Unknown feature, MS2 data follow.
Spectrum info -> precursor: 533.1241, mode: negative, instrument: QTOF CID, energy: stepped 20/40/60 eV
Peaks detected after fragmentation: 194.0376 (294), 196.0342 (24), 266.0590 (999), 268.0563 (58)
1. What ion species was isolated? [2M-H]-
2. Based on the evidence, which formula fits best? C13H14ClNO3
3. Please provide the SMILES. O=C(O)CCNC(=O)C1CC1c1ccccc1Cl
4. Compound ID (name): 3-{[2-(2-chlorophenyl)cyclopropyl]formamido}propanoic acid
